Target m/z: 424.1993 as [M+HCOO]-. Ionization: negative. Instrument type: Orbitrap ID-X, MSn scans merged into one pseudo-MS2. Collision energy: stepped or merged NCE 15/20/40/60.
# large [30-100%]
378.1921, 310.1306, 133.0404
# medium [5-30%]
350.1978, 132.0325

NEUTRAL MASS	379.2008
FORMULA	C21H25N5O2
FRAGMENTS	378.1921 C21H24N5O2-, 350.1978 C20H24N5O-, 310.1306 C16H16N5O2-, 133.0404 C7H5N2O-
NEUTRAL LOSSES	CH2O2 (formic acid from the adduct) to 378.1921
GROUPS	amide; benzene ring; pyridine; imidazole
SMILES	CN(C)c1cc(CNC(=O)c2ccc3c(c2)[nH]c(=O)n3C2CCCC2)ccn1
